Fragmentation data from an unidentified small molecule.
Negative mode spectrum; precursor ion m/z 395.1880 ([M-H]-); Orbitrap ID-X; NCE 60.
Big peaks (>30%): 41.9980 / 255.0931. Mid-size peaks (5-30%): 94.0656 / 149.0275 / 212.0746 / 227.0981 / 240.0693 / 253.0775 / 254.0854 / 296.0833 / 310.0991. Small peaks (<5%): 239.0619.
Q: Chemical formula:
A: C22H25FN4O2
Q: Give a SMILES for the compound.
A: Cc1[nH]c(C=C2C(=O)Nc3ccc(F)cc32)c(C)c1C(=O)NCCN1CCCC1
Q: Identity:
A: Toceranib
